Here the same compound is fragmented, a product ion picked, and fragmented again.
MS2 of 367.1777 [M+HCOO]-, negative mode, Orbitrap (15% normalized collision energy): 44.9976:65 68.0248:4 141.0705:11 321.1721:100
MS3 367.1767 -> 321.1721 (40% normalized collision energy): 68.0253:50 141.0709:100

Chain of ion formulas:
C20H23N4O3- -(CH2O2)-> C19H21N4O-
Formula	C19H22N4O
Smiles	CC(C)C(Cn1ccnn1)NC(=O)Cc1cccc2ccccc12
